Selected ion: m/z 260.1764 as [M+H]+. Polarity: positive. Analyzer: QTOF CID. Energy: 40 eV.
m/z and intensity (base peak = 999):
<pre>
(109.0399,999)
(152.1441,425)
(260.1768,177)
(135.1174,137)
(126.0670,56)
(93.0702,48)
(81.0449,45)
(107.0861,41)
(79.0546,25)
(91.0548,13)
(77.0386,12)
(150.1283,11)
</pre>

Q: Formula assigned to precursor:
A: C15H22N3O+
Q: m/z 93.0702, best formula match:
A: C7H9+
Q: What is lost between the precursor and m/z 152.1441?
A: C5H4N2O
Q: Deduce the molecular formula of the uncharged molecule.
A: C15H21N3O
Q: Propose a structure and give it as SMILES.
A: Cc1nc(C(=O)N2CC3CC4CC(C3)CC2C4)c[nH]1
Q: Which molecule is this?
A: 4-(2-methyl-1H-imidazole-4-carbonyl)-4-azatricyclo[4.3.1.1,3,8]undecane
